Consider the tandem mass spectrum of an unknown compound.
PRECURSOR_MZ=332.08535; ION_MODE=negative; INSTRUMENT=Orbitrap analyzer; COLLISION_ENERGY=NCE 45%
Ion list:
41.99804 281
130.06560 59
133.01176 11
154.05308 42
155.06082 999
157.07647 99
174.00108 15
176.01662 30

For [M-H]- the neutral molecule weighs 332.08535 + 1.0073 = 333.0926.
Mass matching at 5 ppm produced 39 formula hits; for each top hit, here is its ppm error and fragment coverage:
C9H13F2N9OS -1.7 ppm, 100%
C19H15N3OS -2.9 ppm, 99%
C12H20N3O4PS +4.2 ppm, 100%
Although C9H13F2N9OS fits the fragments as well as C19H15N3OS does, the formula is C19H15N3OS (-2.9 ppm, RDBE 14).
Observed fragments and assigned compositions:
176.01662 C9H6NOS-, loss of C10H8N2
157.07647 C10H9N2-, loss of C9H5NOS
155.06082 C10H7N2-, loss of C9H7NOS
154.05308 C10H6N2-, loss of C9H8NOS
130.06560 C9H8N-, loss of C10H6N2OS
41.99804 CNO-, loss of C18H14N2S; cyanate
On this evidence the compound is N'-[(2-methyl-1H-indol-3-yl)methylene]-1-benzothiophene-3-carbohydrazide (C19H15N3OS), SMILES Cc1[nH]c2ccccc2c1C=NNC(=O)c1csc2ccccc12.
